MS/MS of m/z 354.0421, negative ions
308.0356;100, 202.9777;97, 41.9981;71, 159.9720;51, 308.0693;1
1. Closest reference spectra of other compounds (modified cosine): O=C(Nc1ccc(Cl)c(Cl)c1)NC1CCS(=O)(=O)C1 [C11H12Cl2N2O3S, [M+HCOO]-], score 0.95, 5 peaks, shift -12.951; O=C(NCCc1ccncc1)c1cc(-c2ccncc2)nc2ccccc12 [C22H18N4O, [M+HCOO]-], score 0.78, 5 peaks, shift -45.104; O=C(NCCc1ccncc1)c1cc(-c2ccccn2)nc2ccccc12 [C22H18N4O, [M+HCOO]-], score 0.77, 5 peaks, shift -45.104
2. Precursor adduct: [M+HCOO]-
3. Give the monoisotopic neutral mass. 309.0436
4. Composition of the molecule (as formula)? C14H13Cl2N3O
5. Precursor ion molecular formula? C15H14Cl2N3O3-
6. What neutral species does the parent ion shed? CH2O2 (formic acid from the adduct) to 308.0356
7. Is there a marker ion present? 41.9981 = cyanate
8. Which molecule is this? N-(3,4-dichlorophenyl)-N'-[2-(4-pyridinyl)ethyl]urea
9. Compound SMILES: O=C(NCCc1ccncc1)Nc1ccc(Cl)c(Cl)c1
10. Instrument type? Orbitrap ID-X
11. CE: NCE 20
